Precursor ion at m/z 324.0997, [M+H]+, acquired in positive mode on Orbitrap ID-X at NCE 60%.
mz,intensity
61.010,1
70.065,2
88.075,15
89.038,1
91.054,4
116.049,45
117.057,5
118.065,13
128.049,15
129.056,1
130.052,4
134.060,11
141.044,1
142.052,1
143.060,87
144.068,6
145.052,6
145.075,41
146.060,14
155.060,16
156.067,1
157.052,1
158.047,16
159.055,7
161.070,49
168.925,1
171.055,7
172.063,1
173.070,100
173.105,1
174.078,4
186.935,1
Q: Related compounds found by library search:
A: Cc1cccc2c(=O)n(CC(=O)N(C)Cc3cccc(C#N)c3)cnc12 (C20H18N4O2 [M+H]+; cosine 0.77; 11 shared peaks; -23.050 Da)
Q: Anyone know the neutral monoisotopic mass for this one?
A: 323.0940
Q: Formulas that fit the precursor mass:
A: C16H18ClNO4 (0.0 ppm), C7H20ClFN5O4P (-0.4 ppm), C10H13N9O2S (+3.5 ppm), C14H17N3O4S (-4.8 ppm); 33 CHNOPSFCl formulas within 5 ppm
Q: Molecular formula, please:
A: C14H17N3O4S
Q: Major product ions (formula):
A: 173.070 C10H9N2O+, 161.070 C9H9N2O+, 143.060 C9H7N2+
Q: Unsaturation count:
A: 8
Q: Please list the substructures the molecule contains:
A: methoxy, aniline nitrogen, sulfonamide, benzene ring, pyridine, morpholine
Q: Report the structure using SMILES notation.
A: COc1ccc2cccc(NS(=O)(=O)N3CCOCC3)c2n1
